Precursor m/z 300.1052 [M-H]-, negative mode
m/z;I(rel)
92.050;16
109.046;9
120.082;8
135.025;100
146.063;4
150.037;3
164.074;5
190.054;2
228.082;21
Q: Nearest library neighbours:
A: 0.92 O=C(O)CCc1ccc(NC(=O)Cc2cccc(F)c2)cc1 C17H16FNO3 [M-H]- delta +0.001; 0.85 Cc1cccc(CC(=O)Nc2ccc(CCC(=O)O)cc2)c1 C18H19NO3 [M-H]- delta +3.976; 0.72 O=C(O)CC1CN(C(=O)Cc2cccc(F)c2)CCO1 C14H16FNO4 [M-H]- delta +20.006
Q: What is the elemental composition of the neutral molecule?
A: C17H16FNO3
Q: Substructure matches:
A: carboxylic acid; amide; benzene ring; aryl fluoride
Q: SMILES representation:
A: O=C(O)CCc1ccc(NC(=O)Cc2ccc(F)cc2)cc1
Q: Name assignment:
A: 3-{4-[2-(4-fluorophenyl)acetamido]phenyl}propanoic acid
Q: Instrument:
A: Bruker timsTOF Pro 2
Q: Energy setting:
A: 40 eV
Q: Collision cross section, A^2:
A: 184.4
